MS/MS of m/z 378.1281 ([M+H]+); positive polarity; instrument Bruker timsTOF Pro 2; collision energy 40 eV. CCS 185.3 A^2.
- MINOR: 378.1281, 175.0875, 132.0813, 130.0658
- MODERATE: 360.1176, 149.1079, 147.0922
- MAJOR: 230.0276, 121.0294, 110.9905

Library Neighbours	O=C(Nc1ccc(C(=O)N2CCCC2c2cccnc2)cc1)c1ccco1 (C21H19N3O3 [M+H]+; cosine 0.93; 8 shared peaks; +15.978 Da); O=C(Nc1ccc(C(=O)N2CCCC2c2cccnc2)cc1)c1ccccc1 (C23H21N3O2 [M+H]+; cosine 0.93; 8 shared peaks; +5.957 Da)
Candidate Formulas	C11H24ClN3O9 (+1.9 ppm), C21H19N3O2S (+2.7 ppm), C11H14F3N9O3 (+9.7 ppm); 115 CHNOPSFCl formulas within 10 ppm
Formula	C21H19N3O2S
Precursor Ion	C21H20N3O2S+
Groups	amide; benzene ring; pyridine; pyrrolidine; thiophene
Smiles	O=C(Nc1ccc(C(=O)N2CCCC2c2cccnc2)cc1)c1cccs1
